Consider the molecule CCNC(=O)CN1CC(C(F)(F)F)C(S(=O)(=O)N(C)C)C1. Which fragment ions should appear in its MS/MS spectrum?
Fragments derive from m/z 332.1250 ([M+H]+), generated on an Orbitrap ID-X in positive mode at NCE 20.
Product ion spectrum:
332.1247 42 C11H21F3N3O3S+
287.0677 3 C9H14F3N2O3S+
259.0720 100 C8H14F3N2O2S+
243.0767 4
223.1052 12 C9H14F3N2O+
150.0523 12 C6H7F3N+
46.0651 3 C2H8N+
